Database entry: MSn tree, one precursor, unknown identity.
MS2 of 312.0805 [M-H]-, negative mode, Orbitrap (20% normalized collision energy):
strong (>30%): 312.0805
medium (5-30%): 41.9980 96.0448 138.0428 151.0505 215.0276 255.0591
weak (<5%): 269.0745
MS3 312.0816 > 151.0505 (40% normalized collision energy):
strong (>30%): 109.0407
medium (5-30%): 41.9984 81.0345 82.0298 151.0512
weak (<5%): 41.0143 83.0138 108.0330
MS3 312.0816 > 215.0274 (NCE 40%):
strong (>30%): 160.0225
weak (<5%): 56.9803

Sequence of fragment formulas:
C16H14N3O2S- -(C9H7NS)-> C7H7N2O2-
C16H14N3O2S- -(C5H7NO)-> C11H7N2OS-
FORMULA: C16H15N3O2S
SMILES: Cc1noc(C)c1C(=O)NCc1ccnc(-c2cccs2)c1
